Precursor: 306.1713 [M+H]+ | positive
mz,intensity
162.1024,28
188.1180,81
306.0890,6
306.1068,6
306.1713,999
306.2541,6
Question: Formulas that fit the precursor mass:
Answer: C18H19N5 (-0.1 ppm), C10H23N7O2S (+2.1 ppm), C15H28FNS2 (-2.3 ppm), C17H23NO4 (+4.3 ppm); 8 CHNOPSFCl formulas within 5 ppm
Question: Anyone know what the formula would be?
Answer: C18H19N5
Question: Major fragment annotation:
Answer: 188.1180 C11H14N3+
Question: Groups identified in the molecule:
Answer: benzene ring, imidazole, pyrimidine
Question: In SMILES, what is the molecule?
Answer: c12ccccc1ncn2C1CN(c2cc(C)nc(C3CC3)n2)C1
Question: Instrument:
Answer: Orbitrap ID-X
Question: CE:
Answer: NCE 20%
